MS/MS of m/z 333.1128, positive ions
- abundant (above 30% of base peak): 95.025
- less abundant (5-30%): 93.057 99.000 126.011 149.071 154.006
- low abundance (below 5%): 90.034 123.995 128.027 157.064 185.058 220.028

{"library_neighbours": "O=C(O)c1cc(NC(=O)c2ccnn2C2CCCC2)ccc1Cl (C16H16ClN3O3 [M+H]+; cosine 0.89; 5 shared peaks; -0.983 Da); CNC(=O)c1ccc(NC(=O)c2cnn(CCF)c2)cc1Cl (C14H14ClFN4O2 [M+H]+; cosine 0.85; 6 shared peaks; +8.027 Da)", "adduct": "[M+H]+", "candidate_formulas": "C10H19ClF2N4O4 (-2.3 ppm), C13H17F5O4 (+2.5 ppm), C16H17ClN4O2 (+4.6 ppm), C10H18F2N2O8 (+7.2 ppm); 79 CHNOPSFCl formulas within 10 ppm", "formula": "C16H17ClN4O2", "fragments": "149.071 C8H9N2O+; 126.011 C6H5ClN+; 95.025 C4H3N2O+", "smiles": "CNC(=O)c1cc(NC(=O)c2cnn(CC3CC3)c2)ccc1Cl", "name": "N-[4-chloro-3-(methylcarbamoyl)phenyl]-1-(cyclopropylmethyl)-1H-pyrazole-4-carboxamide", "instrument": "Bruker timsTOF Pro 2", "collision_energy": "60 eV"}
